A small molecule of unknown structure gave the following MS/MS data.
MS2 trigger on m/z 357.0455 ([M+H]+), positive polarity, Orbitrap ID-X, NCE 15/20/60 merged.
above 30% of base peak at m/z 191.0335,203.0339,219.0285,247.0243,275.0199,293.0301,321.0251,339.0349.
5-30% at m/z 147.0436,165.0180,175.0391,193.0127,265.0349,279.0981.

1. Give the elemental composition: C14H12O11
2. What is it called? (2R)-2-[(3S)-3-carboxy-5,6,7-trihydroxy-1-oxo-3,4-dihydro-1H-2-benzopyran-4-yl]butanedioic acid
3. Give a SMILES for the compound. O=C(O)CC(C(=O)O)C1c2c(cc(O)c(O)c2O)C(=O)OC1C(=O)O
4. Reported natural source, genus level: Phyllanthus
